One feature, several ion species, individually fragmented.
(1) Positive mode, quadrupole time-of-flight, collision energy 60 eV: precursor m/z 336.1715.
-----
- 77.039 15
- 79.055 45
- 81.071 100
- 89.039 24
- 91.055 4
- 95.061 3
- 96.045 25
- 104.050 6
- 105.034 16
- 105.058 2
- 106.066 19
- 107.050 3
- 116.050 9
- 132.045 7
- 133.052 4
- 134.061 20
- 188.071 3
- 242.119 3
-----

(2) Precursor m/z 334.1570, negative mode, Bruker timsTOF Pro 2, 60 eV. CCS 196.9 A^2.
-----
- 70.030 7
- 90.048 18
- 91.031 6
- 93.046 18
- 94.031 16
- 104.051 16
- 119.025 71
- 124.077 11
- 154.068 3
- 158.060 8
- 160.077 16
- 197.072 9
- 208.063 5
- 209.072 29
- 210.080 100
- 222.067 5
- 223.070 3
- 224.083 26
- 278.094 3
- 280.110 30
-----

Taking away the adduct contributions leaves 335.1642 from 336.1715 as [M+H]+, 335.1643 from 334.1570 as [M-H]-.
Which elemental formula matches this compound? C20H21N3O2. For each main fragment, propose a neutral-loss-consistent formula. from the [M-H]- precursor, 280.110 C16H14N3O2-; 224.083 C13H10N3O-; 210.080 C13H10N2O-; 209.072 C13H9N2O-; 119.025 C6H3N2O-. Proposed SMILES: O=C(Nc1ccncc1)c1ccc(CNC(=O)C2CC=CCC2)cc1.
